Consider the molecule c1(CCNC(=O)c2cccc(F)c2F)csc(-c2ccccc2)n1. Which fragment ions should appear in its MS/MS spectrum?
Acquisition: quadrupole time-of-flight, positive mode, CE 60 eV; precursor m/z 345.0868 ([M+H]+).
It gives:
[188.0537,17], [176.0521,3], [175.0461,3],
[141.0153,100], [121.0112,4], [113.0201,91],
[110.0061,2], [104.0498,24], [87.0065,3],
[85.0108,66], [77.0388,3], [63.0230,2]
Collision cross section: 175.5
